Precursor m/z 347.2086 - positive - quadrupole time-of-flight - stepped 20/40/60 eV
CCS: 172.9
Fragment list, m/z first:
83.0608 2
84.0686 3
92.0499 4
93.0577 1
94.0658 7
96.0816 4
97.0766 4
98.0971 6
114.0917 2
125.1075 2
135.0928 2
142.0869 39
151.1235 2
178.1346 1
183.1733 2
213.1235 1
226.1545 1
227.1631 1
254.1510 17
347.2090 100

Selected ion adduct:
[M+H]+
Candidate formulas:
C18H26N4O3 (+2.4 ppm), C15H30ClF3N2O (+4.2 ppm), C16H23FN8 (-4.8 ppm), C18H29ClF2N2 (+7.5 ppm); 26 CHNOPSFCl formulas within 10 ppm
Which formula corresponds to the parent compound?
C18H26N4O3
Calculated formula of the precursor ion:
C18H27N4O3+
What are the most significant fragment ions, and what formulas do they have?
254.1510 C12H20N3O3+; 142.0869 C7H12NO2+; 94.0658 C6H8N+
What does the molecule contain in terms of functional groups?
carboxylic acid; lactam; tertiary amine; pyridine; piperazine
Molecular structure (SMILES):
O=C(O)CN1CCCCC(N2CCN(Cc3cccnc3)CC2)C1=O
